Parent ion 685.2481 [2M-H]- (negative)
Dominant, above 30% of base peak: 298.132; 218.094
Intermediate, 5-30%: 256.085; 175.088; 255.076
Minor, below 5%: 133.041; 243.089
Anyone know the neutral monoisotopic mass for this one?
343.1281
Based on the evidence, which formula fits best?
C16H17N5O4
What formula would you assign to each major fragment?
298.132 C15H16N5O2-; 256.085 C12H10N5O2-; 218.094 C11H12N3O2-
Which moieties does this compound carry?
carboxylic acid; amide; benzene ring; imidazole; pyrazole
SMILES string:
CC(C)n1c(=O)[nH]c2ccc(C(=O)Nc3ccn(CC(=O)O)n3)cc21
MS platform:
Bruker timsTOF Pro 2
Collision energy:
60 eV
Collision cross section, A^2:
256.4
